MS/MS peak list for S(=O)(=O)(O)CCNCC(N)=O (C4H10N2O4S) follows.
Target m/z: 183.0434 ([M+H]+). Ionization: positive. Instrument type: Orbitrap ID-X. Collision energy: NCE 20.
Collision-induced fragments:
79.0211 | 59
113.9884 | 20
120.0113 | 47
138.0219 | 999
183.0438 | 60
